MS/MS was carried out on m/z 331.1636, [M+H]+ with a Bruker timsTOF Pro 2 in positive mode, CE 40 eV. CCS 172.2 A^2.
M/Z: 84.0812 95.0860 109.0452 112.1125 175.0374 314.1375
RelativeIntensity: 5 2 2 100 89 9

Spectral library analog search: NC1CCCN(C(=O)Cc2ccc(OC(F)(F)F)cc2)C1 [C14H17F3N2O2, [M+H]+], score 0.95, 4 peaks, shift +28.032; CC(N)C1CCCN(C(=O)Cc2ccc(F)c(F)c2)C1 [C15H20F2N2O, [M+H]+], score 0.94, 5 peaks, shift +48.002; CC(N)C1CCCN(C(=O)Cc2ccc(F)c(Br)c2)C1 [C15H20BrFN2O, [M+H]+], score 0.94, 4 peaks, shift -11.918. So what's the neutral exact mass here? 330.1555. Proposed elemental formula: C16H21F3N2O2. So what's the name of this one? 1-[3-(1-aminoethyl)piperidin-1-yl]-2-[4-(trifluoromethoxy)phenyl]ethan-1-one. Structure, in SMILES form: CC(N)C1CCCN(C(=O)Cc2ccc(OC(F)(F)F)cc2)C1.
